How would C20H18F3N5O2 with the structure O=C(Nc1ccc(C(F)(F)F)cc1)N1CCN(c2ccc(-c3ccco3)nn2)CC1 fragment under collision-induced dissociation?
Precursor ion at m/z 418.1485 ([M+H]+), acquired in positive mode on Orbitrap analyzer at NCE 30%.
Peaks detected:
- s (over 30%): 231.1240 [C12H15N4O+]; 257.1033 [C13H13N4O2+]
- m (5 to 30%): 188.0817 [C10H10N3O+]; 418.1483 [C20H19F3N5O2+]
- w (up to 5%): 214.0974 [C12H12N3O+]; 229.0721 [C11H9N4O2+]
